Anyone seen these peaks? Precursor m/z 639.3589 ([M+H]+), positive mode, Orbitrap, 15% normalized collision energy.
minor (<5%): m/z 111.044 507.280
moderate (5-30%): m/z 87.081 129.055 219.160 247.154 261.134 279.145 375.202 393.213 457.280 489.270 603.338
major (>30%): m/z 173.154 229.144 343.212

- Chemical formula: C30H54O14
- Class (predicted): Depsipeptides
- What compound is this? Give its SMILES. C(C)(CC)C(OC(=O)C(OC(=O)C(O)C(C)CC)C(C)CC)C(=O)OC(C(=O)OCC(O)C(O)C(O)C(O)CO)C(C)CC
